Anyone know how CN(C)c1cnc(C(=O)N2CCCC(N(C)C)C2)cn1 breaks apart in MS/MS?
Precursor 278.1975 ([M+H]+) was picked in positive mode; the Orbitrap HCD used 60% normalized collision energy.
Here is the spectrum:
m/e | 42.034 | 80.037 | 95.060 | 140.081 | 150.066 | 233.140
RA | 2.4 | 7.5 | 100.0 | 29.6 | 21.0 | 2.1
